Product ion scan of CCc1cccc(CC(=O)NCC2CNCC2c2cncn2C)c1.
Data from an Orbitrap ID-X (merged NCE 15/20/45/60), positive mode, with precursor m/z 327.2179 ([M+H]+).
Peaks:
strong (>30%): 119.0853 [C9H11+] 327.2177 [C19H27N4O+]
medium (5-30%): 83.0601 [C4H7N2+] 94.0648 [C6H8N+] 95.0601 [C5H7N2+] 108.0805 [C7H10N+] 109.0758 [C6H9N2+] 121.0758 [C7H9N2+] 135.0914 [C8H11N2+] 138.1024 [C7H12N3+] 152.1181 [C8H14N3+]
weak (<5%): 56.0492 [C3H6N+] 91.0539 [C7H7+] 97.0758 [C5H9N2+] 123.0915 [C7H11N2+] 181.1447 [C9H17N4+]
